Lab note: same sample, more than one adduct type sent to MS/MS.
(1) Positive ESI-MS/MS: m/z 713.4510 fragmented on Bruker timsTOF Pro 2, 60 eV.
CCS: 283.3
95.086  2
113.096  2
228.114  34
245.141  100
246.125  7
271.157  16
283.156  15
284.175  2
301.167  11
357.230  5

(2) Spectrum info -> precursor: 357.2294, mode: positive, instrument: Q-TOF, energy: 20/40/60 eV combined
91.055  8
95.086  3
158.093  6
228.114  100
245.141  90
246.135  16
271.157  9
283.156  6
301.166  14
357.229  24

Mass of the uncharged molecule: 356.2219 from 713.4510 as [2M+H]+, 356.2221 from 357.2294 as [M+H]+.
Q: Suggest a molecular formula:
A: C20H28N4O2
Q: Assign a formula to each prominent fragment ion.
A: from the [2M+H]+ precursor, 301.167 C16H21N4O2+, 283.156 C16H19N4O+, 271.157 C15H19N4O+, 245.141 C13H17N4O+, 228.114 C13H14N3O+
Q: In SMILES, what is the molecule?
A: Cc1nc(C(=O)NC2CCOC(C)(C)C2)nn1-c1ccccc1C(C)C
